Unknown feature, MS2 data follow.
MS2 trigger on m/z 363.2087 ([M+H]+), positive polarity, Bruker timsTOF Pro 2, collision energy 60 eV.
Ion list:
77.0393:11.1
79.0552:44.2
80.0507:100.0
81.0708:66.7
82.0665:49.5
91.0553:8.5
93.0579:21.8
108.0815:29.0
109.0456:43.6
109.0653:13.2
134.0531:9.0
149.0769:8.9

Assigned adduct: [M+H]+. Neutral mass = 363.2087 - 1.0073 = 362.2014 Da.
Accurate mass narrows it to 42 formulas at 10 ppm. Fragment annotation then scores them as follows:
C20H27FN2O3 +2.4 ppm, 100%
C13H24F2N8O2 +6.6 ppm, 100%
C15H25F3N6O -7.6 ppm, 100%
C18H26F4N2O +9.1 ppm, 100%
In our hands C20H27FN2O3 and C13H24F2N8O2 covered the product ions equally; we went with C20H27FN2O3 (+2.4 ppm, RDBE 8).
Product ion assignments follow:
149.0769 C10H10F+, loss of C10H18N2O3
134.0531 C9H7F+, loss of C11H21N2O3
109.0653 C7H9O+, loss of C13H19FN2O2
109.0456 C7H6F+, loss of C13H22N2O3; fluorobenzyl
82.0665 C5H8N+, loss of C15H20FNO3
81.0708 C6H9+, loss of C14H19FN2O3
Identified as 3-{3-ethoxy-5-oxaspiro[3.4]octan-1-yl}-1-[(1r,3r)-3-(3-fluorophenyl)cyclobutyl]urea (C20H27FN2O3); SMILES: CCOC1CC(NC(=O)NC2CC(c3cccc(F)c3)C2)C12CCCO2
Note: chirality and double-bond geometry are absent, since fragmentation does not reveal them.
